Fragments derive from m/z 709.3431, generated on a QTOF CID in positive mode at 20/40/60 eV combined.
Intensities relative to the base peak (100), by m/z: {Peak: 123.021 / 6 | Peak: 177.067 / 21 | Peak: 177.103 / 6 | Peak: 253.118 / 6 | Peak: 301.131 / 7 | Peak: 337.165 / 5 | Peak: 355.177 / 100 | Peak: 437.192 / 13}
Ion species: [2M+H]+
Based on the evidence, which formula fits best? C19H22N4O3
Assigned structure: O=C(Nc1cccc(N2CCOCC2)c1)c1cnc(OCC2CC2)cn1
Common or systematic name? 5-(cyclopropylmethoxy)-N-[3-(morpholin-4-yl)phenyl]pyrazine-2-carboxamide
